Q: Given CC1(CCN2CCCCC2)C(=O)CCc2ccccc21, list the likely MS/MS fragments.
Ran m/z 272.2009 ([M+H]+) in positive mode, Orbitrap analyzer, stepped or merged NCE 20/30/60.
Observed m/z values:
# ABUNDANT, > 30 %
43.0178 187.1120 272.2017
# LESS ABUNDANT, 5–30 %
86.0963 117.0698 131.0855 159.0807
# LOW ABUNDANCE, ≤ 5 %
59.0490 129.0699 143.0856 145.0649 145.1013
